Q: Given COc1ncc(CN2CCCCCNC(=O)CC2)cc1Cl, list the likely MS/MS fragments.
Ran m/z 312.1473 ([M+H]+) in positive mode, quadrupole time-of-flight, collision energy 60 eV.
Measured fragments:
Big peaks [>30%] at m/z 86.9995.
Mid-size peaks [5-30%] at m/z 93.0571,114.9949,128.0264,156.0217.
Small peaks [<5%] at m/z 65.0387,92.0495.
Collision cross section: 172.6
